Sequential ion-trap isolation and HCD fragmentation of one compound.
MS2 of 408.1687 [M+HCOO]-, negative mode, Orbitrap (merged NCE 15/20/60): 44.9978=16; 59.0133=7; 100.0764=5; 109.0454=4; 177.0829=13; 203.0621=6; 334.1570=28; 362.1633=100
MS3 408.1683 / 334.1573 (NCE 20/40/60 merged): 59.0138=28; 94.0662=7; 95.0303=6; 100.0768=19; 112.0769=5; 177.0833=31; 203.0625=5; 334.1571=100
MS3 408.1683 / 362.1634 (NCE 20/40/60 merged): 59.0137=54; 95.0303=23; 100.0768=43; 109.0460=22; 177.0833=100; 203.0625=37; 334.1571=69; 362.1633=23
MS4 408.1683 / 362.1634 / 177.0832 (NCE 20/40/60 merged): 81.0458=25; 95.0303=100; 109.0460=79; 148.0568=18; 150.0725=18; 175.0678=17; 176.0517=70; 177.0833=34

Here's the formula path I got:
C18H23FN5O5-, minus CH2O2 gives C17H21FN5O3-
formula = C17H22FN5O3
smiles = Cc1c(NC(=O)N2CC(C)OC(CO)C2)nnn1Cc1cccc(F)c1
